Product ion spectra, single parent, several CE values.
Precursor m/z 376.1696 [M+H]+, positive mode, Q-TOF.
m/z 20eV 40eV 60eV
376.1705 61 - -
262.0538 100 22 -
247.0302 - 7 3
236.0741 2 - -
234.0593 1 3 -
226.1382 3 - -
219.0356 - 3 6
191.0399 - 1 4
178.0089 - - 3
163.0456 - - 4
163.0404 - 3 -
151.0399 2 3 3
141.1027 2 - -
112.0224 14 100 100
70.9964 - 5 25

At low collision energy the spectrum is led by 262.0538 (C13H12NO3S+); at high energy, 112.0224 (C5H6NS+) takes over.
Q: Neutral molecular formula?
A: C19H25N3O3S
Q: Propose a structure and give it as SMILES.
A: CNCC1CCN(C(=O)c2ccc(OCc3csc(C)n3)c(OC)c2)C1
Q: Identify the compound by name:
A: [(1-{3-methoxy-4-[(2-methyl-1,3-thiazol-4-yl)methoxy]benzoyl}pyrrolidin-3-yl)methyl](methyl)amine
